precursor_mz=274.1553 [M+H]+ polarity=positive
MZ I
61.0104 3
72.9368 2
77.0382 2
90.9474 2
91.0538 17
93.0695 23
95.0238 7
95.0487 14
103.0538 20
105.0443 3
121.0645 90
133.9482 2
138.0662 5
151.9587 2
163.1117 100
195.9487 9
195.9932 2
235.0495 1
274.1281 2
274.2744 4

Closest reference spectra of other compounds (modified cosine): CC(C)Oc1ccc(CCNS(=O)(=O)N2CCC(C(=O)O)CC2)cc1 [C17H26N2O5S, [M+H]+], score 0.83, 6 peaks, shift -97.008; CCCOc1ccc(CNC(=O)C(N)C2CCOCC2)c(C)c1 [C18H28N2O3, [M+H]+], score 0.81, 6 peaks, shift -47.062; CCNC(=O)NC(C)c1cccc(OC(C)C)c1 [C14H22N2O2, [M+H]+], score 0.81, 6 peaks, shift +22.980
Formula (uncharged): C15H19N3O2
Unsaturation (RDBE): 8
What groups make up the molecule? amide, benzene ring, pyrazole
Structure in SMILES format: CC(C)Oc1ccc(C(C)NC(=O)c2cn[nH]c2)cc1
Instrument: Orbitrap ID-X
Energy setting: merged NCE 15/20/60
